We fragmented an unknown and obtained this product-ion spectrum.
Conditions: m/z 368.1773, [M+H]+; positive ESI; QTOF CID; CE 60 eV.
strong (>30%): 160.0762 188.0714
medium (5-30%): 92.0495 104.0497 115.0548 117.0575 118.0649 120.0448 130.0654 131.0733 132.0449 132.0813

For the [M+H]+ case the neutral comes to 368.1773 - 1.0073 = 367.1700 Da.
Formula: C21H22FN3O2, +1.1 ppm, RDBE 12 (one of 61 candidates at 10 ppm).
Fragment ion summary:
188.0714 C11H10NO2+, loss of C10H13FN2
160.0762 C10H10NO+, loss of C11H13FN2O
132.0449 C8H6NO+, loss of C13H17FN2O
120.0448 C7H6NO+, loss of C14H17FN2O
117.0575 C8H7N+, loss of C13H16FN2O2
Cleaved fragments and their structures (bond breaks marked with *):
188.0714 *C(=O)c1ccc(N2CCCC2=O)cc1
160.0762 *c1ccc(N2CCCC2=O)cc1
So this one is 1-{4-[4-(2-fluorophenyl)piperazine-1-carbonyl]phenyl}pyrrolidin-2-one, C21H22FN3O2, with SMILES O=C(c1ccc(N2CCCC2=O)cc1)N1CCN(c2ccccc2F)CC1.
